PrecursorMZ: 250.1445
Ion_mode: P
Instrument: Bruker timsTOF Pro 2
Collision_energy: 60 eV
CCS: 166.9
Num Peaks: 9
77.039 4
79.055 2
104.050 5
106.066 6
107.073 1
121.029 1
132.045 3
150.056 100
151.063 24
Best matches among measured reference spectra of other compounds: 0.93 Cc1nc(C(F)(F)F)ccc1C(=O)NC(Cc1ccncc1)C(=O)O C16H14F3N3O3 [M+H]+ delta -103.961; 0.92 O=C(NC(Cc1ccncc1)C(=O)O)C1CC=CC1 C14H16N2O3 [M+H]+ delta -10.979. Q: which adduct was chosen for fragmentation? [M+H]+. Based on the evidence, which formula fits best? C14H19NO3. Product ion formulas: 151.063 C8H9NO2+; 150.056 C8H8NO2+; 106.066 C7H8N+; 104.050 C7H6N+; 77.039 C6H5+. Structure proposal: CN(C)c1cccc(C(=O)OCC2CCCO2)c1. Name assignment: (oxolan-2-yl)methyl 3-(dimethylamino)benzoate.
